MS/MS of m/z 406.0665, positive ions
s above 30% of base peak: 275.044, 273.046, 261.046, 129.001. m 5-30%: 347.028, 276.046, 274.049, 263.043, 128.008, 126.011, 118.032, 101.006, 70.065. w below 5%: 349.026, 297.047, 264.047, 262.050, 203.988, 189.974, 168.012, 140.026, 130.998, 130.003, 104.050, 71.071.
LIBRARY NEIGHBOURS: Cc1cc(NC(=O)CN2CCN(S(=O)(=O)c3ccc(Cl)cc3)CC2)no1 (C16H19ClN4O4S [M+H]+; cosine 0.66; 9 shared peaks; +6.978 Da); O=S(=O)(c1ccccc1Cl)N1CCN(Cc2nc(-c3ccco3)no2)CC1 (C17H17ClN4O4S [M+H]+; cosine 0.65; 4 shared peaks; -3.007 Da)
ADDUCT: [M+H]+
NEUTRAL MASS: 405.0584
CANDIDATE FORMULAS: C15H20ClN3O4S2 (+2.1 ppm), C18H17Cl2N5S (+2.6 ppm), C9H16ClF4N3O8 (+7.5 ppm); 221 CHNOPSFCl formulas within 10 ppm
FORMULA: C15H20ClN3O4S2
FRAGMENTS: 347.028 C13H16ClN2O3S2+, 273.046 C11H14ClN2O2S+, 261.046 C10H14ClN2O2S+, 129.001 C5H5O2S+, 126.011 C6H5ClN+, 118.032 C4H8NOS+, 101.006 C4H5OS+, 70.065 C4H8N+
RDBE: 7
SMILES: NC(=O)CSCCC(=O)Nc1ccc(Cl)c(S(=O)(=O)N2CCCC2)c1
INSTRUMENT: Bruker timsTOF Pro 2
COLLISION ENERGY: 40 eV
CCS: 182.3
